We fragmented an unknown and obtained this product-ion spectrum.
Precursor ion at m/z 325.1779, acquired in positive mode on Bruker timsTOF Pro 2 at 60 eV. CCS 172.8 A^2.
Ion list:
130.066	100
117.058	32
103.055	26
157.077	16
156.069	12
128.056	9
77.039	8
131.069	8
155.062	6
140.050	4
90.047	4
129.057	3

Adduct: [M+H]+
Formula: C17H20N6O
Groups: methoxy; tertiary amine; benzene ring; pyrrolidine; pyrazole
Name: 4-[(3S,4S)-4-methoxy-1-[(1-phenyl-1H-pyrazol-5-yl)methyl]pyrrolidin-3-yl]-1H-1,2,3-triazole
Smiles: C1(OC)CN(Cc2ccnn2-c2ccccc2)CC1c1c[nH]nn1
